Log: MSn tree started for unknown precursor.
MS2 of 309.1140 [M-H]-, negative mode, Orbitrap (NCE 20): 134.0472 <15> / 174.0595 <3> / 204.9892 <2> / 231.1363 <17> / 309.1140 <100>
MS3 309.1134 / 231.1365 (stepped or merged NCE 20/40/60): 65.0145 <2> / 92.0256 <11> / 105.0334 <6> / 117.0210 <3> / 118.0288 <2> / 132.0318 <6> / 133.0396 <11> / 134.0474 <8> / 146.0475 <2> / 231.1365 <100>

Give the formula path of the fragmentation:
C12H17N6O2S-, minus CH2O2S gives C11H15N6-
- What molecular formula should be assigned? C12H18N6O2S
- Structure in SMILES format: CS(=O)(=O)N1CCC(CNc2ncnc3[nH]ncc23)CC1
